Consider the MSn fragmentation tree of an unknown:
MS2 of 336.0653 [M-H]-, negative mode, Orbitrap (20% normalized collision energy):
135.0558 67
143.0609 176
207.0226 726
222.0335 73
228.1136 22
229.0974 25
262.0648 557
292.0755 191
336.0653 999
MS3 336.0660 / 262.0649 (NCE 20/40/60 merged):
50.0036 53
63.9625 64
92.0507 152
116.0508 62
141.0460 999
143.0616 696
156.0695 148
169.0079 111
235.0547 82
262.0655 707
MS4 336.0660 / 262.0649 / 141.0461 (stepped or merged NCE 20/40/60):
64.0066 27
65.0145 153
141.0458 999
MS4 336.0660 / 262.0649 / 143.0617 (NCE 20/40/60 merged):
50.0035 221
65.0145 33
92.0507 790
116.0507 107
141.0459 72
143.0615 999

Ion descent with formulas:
C14H14N3O5S-, minus C2H2O3 gives C12H12N3O2S-, minus C3H7NO2S gives C9H5N2-
C14H14N3O5S-, minus C2H2O3 gives C12H12N3O2S-, minus C3H5NO2S gives C9H7N2-
1. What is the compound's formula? C14H15N3O5S
2. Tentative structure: O=C(O)C1(NS(=O)(=O)c2cnn(-c3ccccc3)c2)CCOC1
